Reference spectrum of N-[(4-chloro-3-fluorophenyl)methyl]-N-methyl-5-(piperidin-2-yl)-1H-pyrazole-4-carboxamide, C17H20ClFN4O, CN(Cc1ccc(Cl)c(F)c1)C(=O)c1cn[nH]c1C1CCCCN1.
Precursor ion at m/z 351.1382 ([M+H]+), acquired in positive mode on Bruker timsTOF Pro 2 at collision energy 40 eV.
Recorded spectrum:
mz,intensity,formula
106.066,7,
107.061,5,C6H7N2+
133.076,25,C8H9N2+
135.056,22,C7H7N2O+
143.006,55,C7H5ClF+
149.071,4,C8H9N2O+
150.067,8,C7H8N3O+
150.103,10,C8H12N3+
160.087,11,C9H10N3+
161.071,77,C9H9N2O+
174.048,4,C8H10ClFN+
178.098,100,C9H12N3O+
Ion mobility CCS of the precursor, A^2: 184.2
